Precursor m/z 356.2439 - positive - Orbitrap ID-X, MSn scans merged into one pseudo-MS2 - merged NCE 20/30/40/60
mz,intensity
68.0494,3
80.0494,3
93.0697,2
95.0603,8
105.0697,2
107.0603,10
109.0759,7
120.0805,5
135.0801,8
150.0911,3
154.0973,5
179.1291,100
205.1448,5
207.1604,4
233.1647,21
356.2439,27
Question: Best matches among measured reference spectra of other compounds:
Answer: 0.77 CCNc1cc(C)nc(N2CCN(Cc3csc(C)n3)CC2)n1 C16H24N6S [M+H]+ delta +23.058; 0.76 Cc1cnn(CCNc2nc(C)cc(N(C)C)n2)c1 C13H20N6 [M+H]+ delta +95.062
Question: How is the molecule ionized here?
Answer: [M+H]+
Question: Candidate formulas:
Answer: C20H37NS2 (-0.3 ppm), C20H29N5O (-1.7 ppm), C19H33NO5 (+2.1 ppm), C17H35F2NO2S (+2.7 ppm); 10 CHNOPSFCl formulas within 5 ppm
Question: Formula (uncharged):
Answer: C20H29N5O
Question: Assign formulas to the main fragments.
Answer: 207.1604 C11H19N4+, 205.1448 C11H17N4+, 179.1291 C9H15N4+, 135.0801 C9H11O+, 120.0805 C8H10N+, 109.0759 C6H9N2+, 107.0603 C6H7N2+, 95.0603 C5H7N2+
Question: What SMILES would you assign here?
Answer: COc1ccc(CCN2CCN(c3nc(C)cc(N(C)C)n3)CC2)cc1
